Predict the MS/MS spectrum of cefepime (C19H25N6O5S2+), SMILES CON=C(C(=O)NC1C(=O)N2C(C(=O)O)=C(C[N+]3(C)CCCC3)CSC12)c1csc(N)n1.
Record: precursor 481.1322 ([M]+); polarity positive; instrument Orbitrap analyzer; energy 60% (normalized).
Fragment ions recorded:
53.038 5.6 C4H5+; 80.049 11.7 C5H6N+; 85.010 11.9 C4H5S+; 86.096 72.1 C5H12N+; 97.010 15.8; 107.060 4.1; 112.021 26.6 C5H6NS+; 124.021 5.9 C6H6NS+; 125.004 100.0; 126.011 25.6 C4H4N3S+; 139.032 13.2 C6H7N2S+; 140.016 21.6 C6H6NOS+; 140.999 15.3; 144.022 4.9 C4H6N3OS+; 152.015 6.2 C5H4N4S+; 153.022 5.7 C5H5N4S+; 167.027 9.3 C7H7N2OS+; 179.002 4.6 C6H3N4OS+; 181.017 5.5 C6H5N4OS+; 217.054 4.1
